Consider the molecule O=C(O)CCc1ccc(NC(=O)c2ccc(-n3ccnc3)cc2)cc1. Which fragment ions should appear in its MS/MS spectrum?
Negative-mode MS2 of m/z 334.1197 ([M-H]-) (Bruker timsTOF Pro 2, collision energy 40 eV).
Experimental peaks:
[143.061]=100 C9H7N2-; [275.107]=23; [262.099]=18 C16H12N3O-; [290.131]=17 C18H16N3O-; [190.051]=12 C10H8NO3-; [142.053]=11; [92.051]=8 C6H6N-; [146.061]=7 C9H8NO-; [239.119]=6; [116.050]=5 C8H6N-; [288.115]=5 C18H14N3O-; [334.122]=4 C19H16N3O3-
CCS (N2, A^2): 190.6
